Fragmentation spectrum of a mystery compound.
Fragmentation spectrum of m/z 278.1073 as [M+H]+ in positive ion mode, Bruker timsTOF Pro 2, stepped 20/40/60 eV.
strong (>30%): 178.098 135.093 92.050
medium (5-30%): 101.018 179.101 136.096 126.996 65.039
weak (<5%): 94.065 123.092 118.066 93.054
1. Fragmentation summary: 178.098 C9H12N3O+; 135.093 C8H11N2+; 92.050 C6H6N+
2. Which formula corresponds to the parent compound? C12H15N5OS
3. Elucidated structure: CN(C)c1ncccc1CNC(=O)Nc1nccs1
4. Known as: 1-{[2-(dimethylamino)pyridin-3-yl]methyl}-3-(1,3-thiazol-2-yl)urea
